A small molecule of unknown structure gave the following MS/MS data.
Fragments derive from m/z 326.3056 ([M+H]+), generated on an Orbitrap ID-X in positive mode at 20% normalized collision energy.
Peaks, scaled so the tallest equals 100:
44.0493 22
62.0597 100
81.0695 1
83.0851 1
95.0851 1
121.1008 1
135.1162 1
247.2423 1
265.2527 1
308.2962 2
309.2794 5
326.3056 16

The [M+H]+ assignment implies a neutral mass of 326.3056 - 1.0073 = 325.2983 Da.
Candidate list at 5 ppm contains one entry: C20H39NO2 (+0.8 ppm, RDBE 2).
Consistent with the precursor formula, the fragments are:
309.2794 C20H37O2+, loss of ammonia (H3N)
62.0597 C2H8NO+, loss of C18H32O
44.0493 C2H6N+, loss of C18H34O2
What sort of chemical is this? Organonitrogen compounds / Amines
Final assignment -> n-oleoylethanolamine, C20H39NO2, CCCCCCCCC=CCCCCCCCC(=O)NCCO
